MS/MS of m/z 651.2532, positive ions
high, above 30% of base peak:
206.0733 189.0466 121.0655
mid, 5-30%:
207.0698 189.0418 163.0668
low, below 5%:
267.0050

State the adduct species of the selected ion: [2M+H]+
Molecular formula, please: C18H16FN3O2
Propose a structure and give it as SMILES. CC(NC(=O)c1c[nH]nc1-c1ccccc1F)c1cccc(O)c1
Instrument: Bruker timsTOF Pro 2
Energy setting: 60 eV
Collision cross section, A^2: 238.6
